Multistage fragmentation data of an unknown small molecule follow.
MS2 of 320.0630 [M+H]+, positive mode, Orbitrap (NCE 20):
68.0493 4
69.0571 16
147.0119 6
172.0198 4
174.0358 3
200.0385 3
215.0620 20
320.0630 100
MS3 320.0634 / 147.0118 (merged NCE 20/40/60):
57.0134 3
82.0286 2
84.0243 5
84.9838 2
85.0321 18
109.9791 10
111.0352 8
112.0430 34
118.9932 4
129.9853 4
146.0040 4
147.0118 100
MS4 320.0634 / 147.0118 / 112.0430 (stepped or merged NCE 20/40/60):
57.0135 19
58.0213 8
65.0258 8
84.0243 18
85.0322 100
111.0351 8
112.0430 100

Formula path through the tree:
C12H16ClFN3O2S+, minus C7H11NO2S gives C5H5ClFN2+, minus Cl gives C5H5FN2+
{"formula": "C12H15ClFN3O2S", "smiles": "c1nc(N2CCN(S(=O)(=O)C3CC3)CC2)c(F)cc1Cl"}
